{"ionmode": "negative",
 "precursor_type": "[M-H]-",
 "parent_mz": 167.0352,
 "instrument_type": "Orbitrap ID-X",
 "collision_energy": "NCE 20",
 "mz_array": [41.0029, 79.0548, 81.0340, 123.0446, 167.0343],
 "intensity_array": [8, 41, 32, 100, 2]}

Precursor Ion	C8H7O4-
Formula	C8H8O4
Rdbe	5
Class	Organic acids and derivatives > Carboxylic acids and derivatives
Smiles	Cc1cc(=O)oc(C)c1C(=O)O
Name	4,6-dimethyl-2-oxo-2H-pyran-5-carboxylic acid
